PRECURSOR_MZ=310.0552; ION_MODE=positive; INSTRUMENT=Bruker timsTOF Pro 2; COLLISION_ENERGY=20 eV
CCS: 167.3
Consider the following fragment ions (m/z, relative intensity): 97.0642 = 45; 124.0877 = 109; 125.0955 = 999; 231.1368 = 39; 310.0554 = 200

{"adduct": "[M+H]+", "neutral_mass": "309.0477", "formula": "C13H16BrN3O", "rdbe": "7", "groups": "benzene ring; aryl bromide", "smiles": "c1c(Br)ccc(OCc2nnc(C)n2CC)c1C"}
